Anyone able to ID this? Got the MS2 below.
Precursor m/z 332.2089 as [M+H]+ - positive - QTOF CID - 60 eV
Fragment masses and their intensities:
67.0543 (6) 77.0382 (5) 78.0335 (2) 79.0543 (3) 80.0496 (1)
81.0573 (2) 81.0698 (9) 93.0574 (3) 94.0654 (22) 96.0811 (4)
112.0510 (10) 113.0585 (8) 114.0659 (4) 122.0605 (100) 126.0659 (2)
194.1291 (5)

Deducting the [M+H]+ adduct from the precursor gives 332.2089 - 1.0073 = 331.2016 Da.
Elemental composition C17H25N5O2 (+2.4 ppm, RDBE 8), picked from 17 formulas within 10 ppm.
Assign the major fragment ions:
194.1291 C10H16N3O+, loss of C7H10N2O
122.0605 C7H8NO+, loss of C10H18N4O
114.0659 C4H8N3O+, loss of C13H18N2O
112.0510 C4H6N3O+, loss of C13H20N2O
96.0811 C6H10N+, loss of C11H16N4O2
94.0654 C6H8N+, loss of C11H18N4O2
81.0698 C6H9+, loss of C11H17N5O2
77.0382 C6H5+, loss of C11H21N5O2
67.0543 C5H7+, loss of C12H19N5O2
Portions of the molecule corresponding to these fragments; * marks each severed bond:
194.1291 *C1CCCCC1Cc1n[nH]c(=O)n1C
122.0605 *C(=O)c1ccc(C)n1C
114.0659 *Cc1n[nH]c(=O)n1C
112.0510 *Cc1n[nH]c(=O)n1C
The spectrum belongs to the C17H25N5O2 compound Cc1ccc(C(=O)NC2CCCCC2Cc2n[nH]c(=O)n2C)n1C.
